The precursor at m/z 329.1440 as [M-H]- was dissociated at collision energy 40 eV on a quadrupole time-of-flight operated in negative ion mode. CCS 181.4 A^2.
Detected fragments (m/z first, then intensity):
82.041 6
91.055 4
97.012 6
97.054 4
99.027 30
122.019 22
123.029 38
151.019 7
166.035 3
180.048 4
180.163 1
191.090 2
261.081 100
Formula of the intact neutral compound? C17H22N4OS
Please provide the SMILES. Cc1ccc(SC2CCCC2)c(C(=O)NCc2ncnn2C)c1
